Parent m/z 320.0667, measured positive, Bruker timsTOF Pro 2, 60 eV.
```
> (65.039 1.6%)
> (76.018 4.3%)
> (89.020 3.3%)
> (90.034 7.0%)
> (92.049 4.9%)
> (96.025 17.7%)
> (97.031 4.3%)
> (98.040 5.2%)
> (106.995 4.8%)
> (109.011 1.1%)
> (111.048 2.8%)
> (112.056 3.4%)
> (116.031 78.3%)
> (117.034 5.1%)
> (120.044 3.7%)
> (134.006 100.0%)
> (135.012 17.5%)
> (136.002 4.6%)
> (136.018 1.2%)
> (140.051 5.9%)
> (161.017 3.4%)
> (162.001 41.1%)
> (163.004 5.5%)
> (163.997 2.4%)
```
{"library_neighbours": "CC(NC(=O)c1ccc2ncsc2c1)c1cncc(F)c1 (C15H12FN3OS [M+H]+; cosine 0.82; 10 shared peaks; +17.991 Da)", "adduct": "[M+H]+", "neutral_mass": "319.0591", "candidate_formulas": "C15H11F2N3OS (+1.0 ppm), C10H9N9O2S (-1.8 ppm), C9H14Cl2F3N5 (+5.0 ppm); 74 CHNOPSFCl formulas within 10 ppm", "formula": "C15H11F2N3OS", "fragments": "162.001 C8H4NOS+; 134.006 C7H4NS+; 116.031 C5H4F2N+", "smiles": "CC(NC(=O)c1ccc2ncsc2c1)c1c(F)cncc1F", "name": "N-[1-(3,5-difluoropyridin-4-yl)ethyl]-1,3-benzothiazole-6-carboxamide"}
